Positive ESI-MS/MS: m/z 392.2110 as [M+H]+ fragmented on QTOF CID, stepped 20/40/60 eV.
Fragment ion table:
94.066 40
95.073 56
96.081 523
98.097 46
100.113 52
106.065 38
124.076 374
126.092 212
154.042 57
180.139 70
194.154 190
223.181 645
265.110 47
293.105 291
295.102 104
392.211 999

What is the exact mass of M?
391.2027
Going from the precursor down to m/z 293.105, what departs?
C6H13N
Predicted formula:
C21H30ClN3O2
Putative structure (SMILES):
Cc1ccc(NC(=O)CN2CCC(C(=O)N3CCCCCC3)CC2)cc1Cl
